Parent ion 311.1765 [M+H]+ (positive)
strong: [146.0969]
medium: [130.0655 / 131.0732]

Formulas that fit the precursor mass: C9H23FN8OS (-2.4 ppm), C19H22N2O2 (+3.5 ppm), C13H24F2N2O4 (-3.8 ppm); 25 CHNOPSFCl formulas within 10 ppm. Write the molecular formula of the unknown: C19H22N2O2. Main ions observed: 146.0969 C10H12N+, 131.0732 C9H9N+, 130.0655 C9H8N+. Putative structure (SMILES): CCOc1ccccc1NC(=O)CN1CCc2c(C)cccc21. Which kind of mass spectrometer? Bruker timsTOF Pro 2. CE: 40 eV. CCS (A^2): 177.9.
